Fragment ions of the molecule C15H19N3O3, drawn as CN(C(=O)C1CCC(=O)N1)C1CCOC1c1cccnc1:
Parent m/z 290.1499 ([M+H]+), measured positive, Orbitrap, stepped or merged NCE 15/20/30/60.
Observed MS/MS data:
290.1500 [999] = C15H20N3O3+
84.0441 [260] = C4H6NO+
148.0755 [204] = C9H10NO+
92.0491 [74] = C6H6N+
120.0806 [67] = C8H10N+
130.0650 [62] = C9H8N+
56.0492 [52] = C3H6N+
179.1179 [52] = C10H15N2O+
131.0490 [45] = C9H7O+
161.1073 [41] = C10H13N2+
110.0598 [39] = C6H8NO+
149.1073 [38] = C9H13N2+
